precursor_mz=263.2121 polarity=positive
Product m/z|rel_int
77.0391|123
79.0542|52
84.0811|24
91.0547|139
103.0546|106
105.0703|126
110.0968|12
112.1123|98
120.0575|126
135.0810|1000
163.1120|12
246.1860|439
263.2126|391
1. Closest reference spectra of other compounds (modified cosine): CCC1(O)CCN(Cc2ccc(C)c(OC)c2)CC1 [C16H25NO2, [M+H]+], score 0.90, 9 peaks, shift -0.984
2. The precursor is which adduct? [M+H]+
3. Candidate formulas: C16H26N2O (+1.2 ppm), C13H27FN2O2 (-3.2 ppm), C14H31O2P (-5.1 ppm), C9H23FN8 (+7.1 ppm); 5 CHNOPSFCl formulas within 10 ppm
4. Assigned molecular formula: C16H26N2O
5. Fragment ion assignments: 246.1860 C16H24NO+, 135.0810 C9H11O+, 91.0547 C7H7+
6. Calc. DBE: 5
7. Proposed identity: 1-{1-[(3-methoxy-4-methylphenyl)methyl]piperidin-2-yl}ethan-1-amine
8. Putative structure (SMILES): C(C)(N)C1CCCCN1Cc1ccc(C)c(OC)c1
9. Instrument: Bruker timsTOF Pro 2
10. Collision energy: stepped 20/40/60 eV
11. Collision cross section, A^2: 164.7
